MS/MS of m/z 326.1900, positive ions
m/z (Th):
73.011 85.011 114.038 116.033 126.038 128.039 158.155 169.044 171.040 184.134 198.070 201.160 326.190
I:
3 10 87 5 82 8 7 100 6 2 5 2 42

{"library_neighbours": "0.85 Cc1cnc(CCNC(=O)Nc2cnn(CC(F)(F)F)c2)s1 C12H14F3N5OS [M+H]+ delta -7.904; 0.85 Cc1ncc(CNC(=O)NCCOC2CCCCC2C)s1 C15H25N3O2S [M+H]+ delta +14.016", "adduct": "[M+H]+", "formula": "C16H27N3O2S", "smiles": "C1COC(C(C)(C)C)C1CNC(=O)NCc1sc(C)nc1C", "instrument": "Bruker timsTOF Pro 2", "collision_energy": "stepped 20/40/60 eV", "ccs": "177.7"}
